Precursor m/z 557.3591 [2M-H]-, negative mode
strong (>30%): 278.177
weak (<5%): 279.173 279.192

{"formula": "C16H25NO3", "fragments": "278.177 C16H24NO3-", "instrument": "Bruker timsTOF Pro 2", "collision_energy": "40 eV", "ccs": "240.9"}
